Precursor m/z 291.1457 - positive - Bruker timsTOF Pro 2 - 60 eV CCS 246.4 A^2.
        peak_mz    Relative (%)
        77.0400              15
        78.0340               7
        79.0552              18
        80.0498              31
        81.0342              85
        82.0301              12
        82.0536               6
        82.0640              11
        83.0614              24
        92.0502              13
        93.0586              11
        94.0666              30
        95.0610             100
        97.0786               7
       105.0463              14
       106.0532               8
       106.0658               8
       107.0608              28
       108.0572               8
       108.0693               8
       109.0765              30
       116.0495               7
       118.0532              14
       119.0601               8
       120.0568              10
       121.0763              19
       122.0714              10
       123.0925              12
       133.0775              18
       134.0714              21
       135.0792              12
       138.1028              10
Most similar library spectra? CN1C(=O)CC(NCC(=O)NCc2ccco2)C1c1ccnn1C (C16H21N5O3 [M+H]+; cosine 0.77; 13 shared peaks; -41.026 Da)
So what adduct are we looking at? [M+H]+
Formula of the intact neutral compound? C14H18N4O3
Enter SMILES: c1(CNC(=O)NC2CCOC2c2cnn(C)c2)ccco1
